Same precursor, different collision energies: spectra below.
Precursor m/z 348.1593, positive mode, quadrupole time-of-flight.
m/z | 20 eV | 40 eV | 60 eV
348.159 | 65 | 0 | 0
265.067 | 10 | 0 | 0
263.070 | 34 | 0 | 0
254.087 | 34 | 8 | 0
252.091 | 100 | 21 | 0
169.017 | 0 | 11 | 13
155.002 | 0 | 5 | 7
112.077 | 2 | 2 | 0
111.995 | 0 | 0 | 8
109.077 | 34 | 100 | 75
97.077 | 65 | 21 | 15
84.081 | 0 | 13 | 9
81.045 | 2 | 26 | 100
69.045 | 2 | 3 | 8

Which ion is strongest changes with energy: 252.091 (C12H15ClN3O+) at the low end, 81.045 (C4H5N2+) at the high end.
Q: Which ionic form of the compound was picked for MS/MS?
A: [M+H]+
Q: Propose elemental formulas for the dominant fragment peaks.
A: 263.070 C12H12ClN4O+; 252.091 C12H15ClN3O+; 169.017 C7H6ClN2O+; 109.077 C6H9N2+; 97.077 C5H9N2+; 84.081 C5H10N+; 81.045 C4H5N2+
Q: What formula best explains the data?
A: C17H22ClN5O
Q: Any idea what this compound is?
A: 3-chloro-N-[(1-ethyl-1H-pyrazol-4-yl)methyl]-5-(piperidine-1-carbonyl)pyridin-2-amine
Q: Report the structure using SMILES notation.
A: CCn1cc(CNc2ncc(C(=O)N3CCCCC3)cc2Cl)cn1
